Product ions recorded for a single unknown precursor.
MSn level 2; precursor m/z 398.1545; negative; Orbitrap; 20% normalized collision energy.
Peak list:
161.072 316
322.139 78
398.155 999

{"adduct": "[M-H]-", "formula": "C21H25N3O3S", "smiles": "Cc1nn(CCNS(=O)(=O)c2ccc3c(c2)CCCC3)c(C)c1-c1ccco1"}
